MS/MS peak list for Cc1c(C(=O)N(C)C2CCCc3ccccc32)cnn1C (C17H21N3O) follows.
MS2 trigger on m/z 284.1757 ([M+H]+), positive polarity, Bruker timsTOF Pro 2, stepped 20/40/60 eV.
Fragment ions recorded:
high: 91.0548 [C7H7+] / 123.0560 [C6H7N2O+] / 131.0863 [C10H11+] / 154.0982 [C7H12N3O+]. mid: 97.0766 [C5H9N2+] / 116.0628 [C9H8+] / 129.0702 [C10H9+] / 284.1761 [C17H22N3O+].
Collision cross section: 168.0
